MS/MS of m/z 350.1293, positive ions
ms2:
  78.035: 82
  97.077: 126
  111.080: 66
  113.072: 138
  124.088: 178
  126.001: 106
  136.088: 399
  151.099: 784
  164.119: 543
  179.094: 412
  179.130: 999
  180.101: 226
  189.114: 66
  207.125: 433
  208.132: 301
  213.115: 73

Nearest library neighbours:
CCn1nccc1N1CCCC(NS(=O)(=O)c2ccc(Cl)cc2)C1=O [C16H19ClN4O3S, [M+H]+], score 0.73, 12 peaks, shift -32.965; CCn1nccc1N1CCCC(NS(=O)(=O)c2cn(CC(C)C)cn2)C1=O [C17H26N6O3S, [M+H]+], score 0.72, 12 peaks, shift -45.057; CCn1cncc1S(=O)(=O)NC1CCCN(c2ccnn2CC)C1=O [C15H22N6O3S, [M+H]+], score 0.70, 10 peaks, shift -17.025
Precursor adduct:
[M+H]+
MolecularFormula:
C15H19N5O3S
Write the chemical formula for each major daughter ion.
207.125 C10H15N4O+; 179.130 C9H15N4+; 179.094 C8H11N4O+; 164.119 C9H14N3+; 151.099 C7H11N4+
Lost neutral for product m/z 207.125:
C5H5NO2S
Structure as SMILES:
CCn1nccc1N1CCCC(NS(=O)(=O)c2ccccn2)C1=O
MS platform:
Bruker timsTOF Pro 2
Collision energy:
40 eV
CCS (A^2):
176.9
